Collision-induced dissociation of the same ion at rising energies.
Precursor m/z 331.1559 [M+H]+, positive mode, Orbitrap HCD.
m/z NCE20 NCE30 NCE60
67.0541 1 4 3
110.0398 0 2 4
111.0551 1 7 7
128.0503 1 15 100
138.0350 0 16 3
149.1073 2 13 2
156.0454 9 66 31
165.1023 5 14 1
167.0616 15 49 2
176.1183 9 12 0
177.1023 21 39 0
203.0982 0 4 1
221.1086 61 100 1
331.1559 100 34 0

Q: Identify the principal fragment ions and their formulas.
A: 221.1086 C12H14FN2O+; 177.1023 C10H13N2O+; 176.1183 C10H14N3+; 167.0616 C8H8FN2O+; 165.1023 C9H13N2O+; 149.1073 C9H13N2+; 138.0350 C7H5FNO+
Q: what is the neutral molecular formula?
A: C17H19FN4O2
Q: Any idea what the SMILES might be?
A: c1(F)cnc(C(=O)N2CCC(COc3ccc(C)nn3)C2)cc1C
